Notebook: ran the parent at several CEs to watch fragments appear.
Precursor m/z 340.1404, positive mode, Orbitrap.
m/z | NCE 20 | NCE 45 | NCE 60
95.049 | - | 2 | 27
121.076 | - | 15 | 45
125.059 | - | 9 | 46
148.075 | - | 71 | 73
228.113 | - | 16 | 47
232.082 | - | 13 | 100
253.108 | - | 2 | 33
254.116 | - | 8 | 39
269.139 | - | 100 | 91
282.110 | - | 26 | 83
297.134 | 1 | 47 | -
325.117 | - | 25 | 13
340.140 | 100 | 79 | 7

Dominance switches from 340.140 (C17H18N5O3+) to 232.082 (C10H10N5O2+) across the collision energy range.
Question: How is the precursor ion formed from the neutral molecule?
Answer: [M+H]+
Question: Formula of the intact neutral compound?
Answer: C17H17N5O3
Question: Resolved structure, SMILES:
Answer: COc1cccc(-n2c(C)c(C)n3c4c(=O)[nH]c(=O)n(C)c4nc23)c1
